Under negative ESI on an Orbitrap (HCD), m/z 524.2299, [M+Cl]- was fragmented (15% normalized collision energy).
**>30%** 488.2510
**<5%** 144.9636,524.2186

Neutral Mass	489.2601
Formula	C25H31N9O2
Fragments	488.2510 C25H30N9O2-
Name	golidocitinib
Smiles	COc1nn(C)cc1Nc1nccc(-c2c[nH]c3c(NC(=O)C(C)N4CCN(C)CC4)cccc23)n1
